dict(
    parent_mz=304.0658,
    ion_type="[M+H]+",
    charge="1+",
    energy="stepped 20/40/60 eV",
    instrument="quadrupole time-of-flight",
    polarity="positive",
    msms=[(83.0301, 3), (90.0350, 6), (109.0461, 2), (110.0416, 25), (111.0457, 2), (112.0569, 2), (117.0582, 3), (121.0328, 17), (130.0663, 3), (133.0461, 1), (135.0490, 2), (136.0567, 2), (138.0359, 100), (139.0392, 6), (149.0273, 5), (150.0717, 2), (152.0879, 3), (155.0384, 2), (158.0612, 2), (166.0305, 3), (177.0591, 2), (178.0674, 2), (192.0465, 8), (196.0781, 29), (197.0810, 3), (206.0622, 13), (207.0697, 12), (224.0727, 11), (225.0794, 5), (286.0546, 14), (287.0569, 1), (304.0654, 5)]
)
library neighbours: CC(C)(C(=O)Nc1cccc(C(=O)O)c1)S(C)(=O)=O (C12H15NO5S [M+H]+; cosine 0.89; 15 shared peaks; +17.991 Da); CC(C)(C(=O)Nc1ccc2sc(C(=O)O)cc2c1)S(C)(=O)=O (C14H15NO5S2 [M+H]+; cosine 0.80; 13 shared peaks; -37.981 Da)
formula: C12H14FNO5S
precursor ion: C12H15FNO5S+
fragments: 286.0546 C12H13FNO4S+; 224.0727 C11H11FNO3+; 206.0622 C11H9FNO2+; 196.0781 C10H14NOS+; 192.0465 C10H7FNO2+; 138.0359 C7H5FNO+; 121.0328 C4H9O2S+; 110.0416 C6H5FN+
smiles: CC(C)(C(=O)Nc1cc(C(=O)O)ccc1F)S(C)(=O)=O
